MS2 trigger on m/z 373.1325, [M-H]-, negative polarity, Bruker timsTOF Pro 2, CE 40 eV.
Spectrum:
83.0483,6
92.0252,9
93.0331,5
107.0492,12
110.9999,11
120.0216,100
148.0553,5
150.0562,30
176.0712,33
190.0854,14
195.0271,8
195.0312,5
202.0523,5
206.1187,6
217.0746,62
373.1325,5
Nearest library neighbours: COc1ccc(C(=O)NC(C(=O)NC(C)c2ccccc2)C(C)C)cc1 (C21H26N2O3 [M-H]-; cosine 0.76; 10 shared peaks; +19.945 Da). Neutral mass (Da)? 374.1397. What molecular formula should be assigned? C20H23ClN2O3. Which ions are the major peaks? 190.0854 C11H12NO2-; 176.0712 C10H10NO2-; 150.0562 C8H8NO2-. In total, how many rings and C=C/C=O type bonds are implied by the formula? 10. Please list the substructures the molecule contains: amide; methoxy; benzene ring; aryl chloride. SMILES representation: COc1ccc(C(=O)NC(C(=O)NCc2ccccc2Cl)C(C)C)cc1.
